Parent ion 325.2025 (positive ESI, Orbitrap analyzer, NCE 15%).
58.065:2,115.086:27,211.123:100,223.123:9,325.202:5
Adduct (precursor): [M+H]+. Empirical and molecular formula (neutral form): C19H24N4O. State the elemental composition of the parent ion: C19H25N4O+. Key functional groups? amide, tertiary amine, benzene ring, pyrazole. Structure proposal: CCNC(=O)CN1CC=C(c2cnn(-c3ccc(C)cc3)c2)CC1.
